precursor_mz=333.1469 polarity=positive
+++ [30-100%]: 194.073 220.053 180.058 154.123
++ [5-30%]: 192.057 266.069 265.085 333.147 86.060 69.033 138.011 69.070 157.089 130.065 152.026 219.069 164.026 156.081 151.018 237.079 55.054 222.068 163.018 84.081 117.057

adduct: [M+H]+
formula: C17H21ClN4O
precursor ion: C17H22ClN4O+
smiles: CCCc1c(C(=O)NC2CCCC2)nnn1-c1ccc(Cl)cc1
instrument: Orbitrap ID-X
collision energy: merged NCE 20/30/60
